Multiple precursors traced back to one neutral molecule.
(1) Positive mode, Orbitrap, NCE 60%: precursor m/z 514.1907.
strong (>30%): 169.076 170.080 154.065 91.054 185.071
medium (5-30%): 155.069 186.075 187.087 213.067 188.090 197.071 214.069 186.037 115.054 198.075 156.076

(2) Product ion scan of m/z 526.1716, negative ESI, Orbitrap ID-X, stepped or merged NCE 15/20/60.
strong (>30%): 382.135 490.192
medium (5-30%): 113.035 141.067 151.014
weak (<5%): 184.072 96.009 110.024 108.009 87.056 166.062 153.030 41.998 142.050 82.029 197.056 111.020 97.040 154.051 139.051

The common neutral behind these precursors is 491.2015 from 514.1907 as [M+Na]+; 491.2022 from 526.1716 as [M+Cl]-.
1. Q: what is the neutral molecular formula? C22H29N5O8
2. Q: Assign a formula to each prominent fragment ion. from the [M+Na]+ precursor, 187.087 C11H11N2O+, 185.071 C11H9N2O+, 156.076 C6H10N3O2+, 91.054 C7H7+
3. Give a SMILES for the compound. CCOC(=O)C=CC(=O)N(CC(N)=O)NC(=O)C(C)NC(=O)C(C)NC(=O)OCc1ccccc1
